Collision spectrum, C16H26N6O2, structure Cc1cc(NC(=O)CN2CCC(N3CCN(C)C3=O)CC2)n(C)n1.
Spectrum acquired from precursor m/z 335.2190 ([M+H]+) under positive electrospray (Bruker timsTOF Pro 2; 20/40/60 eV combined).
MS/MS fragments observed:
335.219 999 C16H27N6O2+
153.103 974 C8H13N2O+
196.145 355 C10H18N3O+
96.081 351 C6H10N+
99.056 220 C4H7N2O+
124.087 113 C6H10N3+
